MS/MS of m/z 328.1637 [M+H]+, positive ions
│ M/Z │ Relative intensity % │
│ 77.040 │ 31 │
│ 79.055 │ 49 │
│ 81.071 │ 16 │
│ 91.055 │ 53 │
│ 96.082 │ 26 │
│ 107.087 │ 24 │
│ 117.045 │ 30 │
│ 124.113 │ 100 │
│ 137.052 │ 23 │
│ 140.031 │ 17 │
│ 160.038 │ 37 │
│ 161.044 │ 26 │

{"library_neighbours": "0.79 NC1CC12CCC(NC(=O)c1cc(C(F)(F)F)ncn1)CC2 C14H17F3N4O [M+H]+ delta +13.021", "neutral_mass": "327.1558", "formula": "C16H20F3N3O", "fragments": "161.044 C7H6F3N+, 160.038 C7H5F3N+, 124.113 C8H14N+, 117.045 C7H5N2+, 96.082 C6H10N+, 81.071 C6H9+", "smiles": "NC1CC12CCC(NC(=O)Cc1cnccc1C(F)(F)F)CC2", "instrument": "Bruker timsTOF Pro 2", "collision_energy": "60 eV", "ccs": "206.4"}
